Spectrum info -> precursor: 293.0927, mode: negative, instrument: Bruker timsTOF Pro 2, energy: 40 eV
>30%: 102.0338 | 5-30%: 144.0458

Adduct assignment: [M-H]-
Possible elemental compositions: C14H18ClF3O (+0.5 ppm), C9H18N4O5S (+0.6 ppm), C17H14N2O3 (-1.6 ppm); 38 CHNOPSFCl formulas within 10 ppm
Give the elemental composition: C17H14N2O3
Interpreted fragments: 144.0458 C9H6NO-, 102.0338 C7H4N-
Contained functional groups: carboxylic acid, amide, nitrile, benzene ring
Proposed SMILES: C(C)(NC(=O)c1cccc(C#N)c1)(C(=O)O)c1ccccc1
